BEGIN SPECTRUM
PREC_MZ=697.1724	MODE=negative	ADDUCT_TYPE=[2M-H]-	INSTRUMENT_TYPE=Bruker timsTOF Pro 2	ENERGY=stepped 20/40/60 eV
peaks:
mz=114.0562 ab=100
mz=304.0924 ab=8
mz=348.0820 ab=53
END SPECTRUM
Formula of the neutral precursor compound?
C16H16FN3O3S
Report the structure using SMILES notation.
O=C(O)C1CCN(C(=O)Nc2ncc(Cc3ccccc3F)s2)C1
